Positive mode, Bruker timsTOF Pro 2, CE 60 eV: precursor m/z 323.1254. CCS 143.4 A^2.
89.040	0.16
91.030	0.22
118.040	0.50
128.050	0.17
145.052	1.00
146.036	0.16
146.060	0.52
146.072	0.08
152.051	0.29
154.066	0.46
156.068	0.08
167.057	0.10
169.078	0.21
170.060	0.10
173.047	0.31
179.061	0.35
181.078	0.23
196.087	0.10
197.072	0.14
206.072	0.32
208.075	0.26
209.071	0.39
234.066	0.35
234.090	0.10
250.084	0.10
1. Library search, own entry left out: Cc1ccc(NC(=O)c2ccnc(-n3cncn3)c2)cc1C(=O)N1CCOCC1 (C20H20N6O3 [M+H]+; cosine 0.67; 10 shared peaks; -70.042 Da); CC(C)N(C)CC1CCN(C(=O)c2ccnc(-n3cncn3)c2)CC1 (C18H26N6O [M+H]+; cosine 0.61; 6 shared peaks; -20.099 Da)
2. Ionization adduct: [M+H]+
3. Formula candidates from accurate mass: C16H14N6O2 (+0.9 ppm), C13H15FN6O3 (-2.6 ppm), C10H19ClN6O4 (+7.7 ppm); 60 CHNOPSFCl formulas within 10 ppm
4. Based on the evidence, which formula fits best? C16H14N6O2
5. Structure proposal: Cc1ccc(C(N)=O)cc1NC(=O)c1ccnc(-n2cncn2)c1
6. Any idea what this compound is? N-(5-carbamoyl-2-methylphenyl)-2-(1H-1,2,4-triazol-1-yl)pyridine-4-carboxamide
